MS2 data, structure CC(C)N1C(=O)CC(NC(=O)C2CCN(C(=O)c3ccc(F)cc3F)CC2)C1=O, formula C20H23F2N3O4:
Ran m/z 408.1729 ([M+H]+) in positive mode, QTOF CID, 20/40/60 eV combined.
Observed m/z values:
mass,INTENSITY,Annotation
113.0200,64,C6H3F2+
141.0148,1000,C7H3F2O+
170.0420,35,C8H6F2NO+
224.0879,268,C12H12F2NO+
252.0829,188,C13H12F2NO2+
408.1734,433,C20H24F2N3O4+
Ion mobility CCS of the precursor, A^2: 188.3
